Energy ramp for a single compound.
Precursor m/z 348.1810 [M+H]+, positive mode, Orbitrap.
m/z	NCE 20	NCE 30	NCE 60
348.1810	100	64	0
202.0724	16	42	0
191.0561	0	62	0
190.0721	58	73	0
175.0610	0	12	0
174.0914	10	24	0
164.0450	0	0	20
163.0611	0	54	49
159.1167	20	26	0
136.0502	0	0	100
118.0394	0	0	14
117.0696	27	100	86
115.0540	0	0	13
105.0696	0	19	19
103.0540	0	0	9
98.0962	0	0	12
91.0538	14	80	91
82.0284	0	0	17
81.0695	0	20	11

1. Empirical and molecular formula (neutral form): C20H21N5O
2. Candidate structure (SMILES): CC1CCC(c2ccccc2)N(C(=O)c2cccc(-n3cncn3)n2)C1
